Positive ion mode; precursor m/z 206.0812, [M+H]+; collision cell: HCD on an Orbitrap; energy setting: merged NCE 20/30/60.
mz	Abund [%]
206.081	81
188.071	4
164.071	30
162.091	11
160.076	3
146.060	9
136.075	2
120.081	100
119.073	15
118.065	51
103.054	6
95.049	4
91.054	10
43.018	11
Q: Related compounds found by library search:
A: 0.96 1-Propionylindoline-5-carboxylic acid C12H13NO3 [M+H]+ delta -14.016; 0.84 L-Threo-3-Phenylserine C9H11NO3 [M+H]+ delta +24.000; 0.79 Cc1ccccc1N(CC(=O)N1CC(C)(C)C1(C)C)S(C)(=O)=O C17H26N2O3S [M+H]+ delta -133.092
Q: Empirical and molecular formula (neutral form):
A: C11H11NO3
Q: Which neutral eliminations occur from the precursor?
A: C2H2O (ketene) to 164.071, CO2 (carbon dioxide) to 162.091
Q: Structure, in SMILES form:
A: CC(=O)N1CCc2cc(C(=O)O)ccc21
